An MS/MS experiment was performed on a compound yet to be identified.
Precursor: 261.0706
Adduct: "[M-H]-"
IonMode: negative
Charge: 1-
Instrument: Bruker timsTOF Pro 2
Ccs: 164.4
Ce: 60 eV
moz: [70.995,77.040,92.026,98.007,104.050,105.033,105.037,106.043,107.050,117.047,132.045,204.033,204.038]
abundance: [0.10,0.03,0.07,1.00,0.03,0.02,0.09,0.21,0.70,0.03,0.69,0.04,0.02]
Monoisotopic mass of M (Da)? 262.0776. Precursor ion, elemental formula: C13H13N2O2S-. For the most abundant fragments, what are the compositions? 132.045 C8H6NO-; 107.050 C7H7O-; 106.043 C7H6O-; 98.007 C4H4NS-; 92.026 C6H4O-. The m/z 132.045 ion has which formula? C8H6NO-. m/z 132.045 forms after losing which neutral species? C5H7NOS. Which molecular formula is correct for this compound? C13H14N2O2S. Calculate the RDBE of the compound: 8. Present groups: amide; phenol; benzene ring; thiazole. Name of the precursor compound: 2-hydroxy-5-methyl-N-[(4-methyl-1,3-thiazol-2-yl)methyl]benzamide. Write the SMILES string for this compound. c1(CNC(=O)c2cc(C)ccc2O)nc(C)cs1.
